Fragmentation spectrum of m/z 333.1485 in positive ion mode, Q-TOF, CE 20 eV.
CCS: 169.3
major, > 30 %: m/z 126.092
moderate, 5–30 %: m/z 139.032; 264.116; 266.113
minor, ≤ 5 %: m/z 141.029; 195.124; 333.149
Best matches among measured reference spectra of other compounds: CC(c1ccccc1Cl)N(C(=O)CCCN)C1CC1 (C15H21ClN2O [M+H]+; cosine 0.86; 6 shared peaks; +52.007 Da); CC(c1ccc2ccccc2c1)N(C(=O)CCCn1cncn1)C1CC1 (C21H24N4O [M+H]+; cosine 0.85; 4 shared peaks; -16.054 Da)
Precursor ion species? [M+H]+
Candidate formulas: C17H21ClN4O (+2.5 ppm), C11H22F2N2O7 (+5.2 ppm), C12H27ClFN2O3P (-5.9 ppm), C16H25ClO5 (+6.5 ppm), C18H16N6O (+8.0 ppm); 58 CHNOPSFCl formulas within 10 ppm
What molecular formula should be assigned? C17H21ClN4O
Which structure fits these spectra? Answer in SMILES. CC(c1ccc(Cl)cc1)N(C(=O)CCCn1cncn1)C1CC1
